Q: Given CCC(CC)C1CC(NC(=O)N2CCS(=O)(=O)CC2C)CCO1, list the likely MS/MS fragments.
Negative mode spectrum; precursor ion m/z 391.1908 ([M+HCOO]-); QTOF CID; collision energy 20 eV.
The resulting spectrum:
m/z 131.018(4);148.044(60);213.160(13);239.177(27);345.186(100).
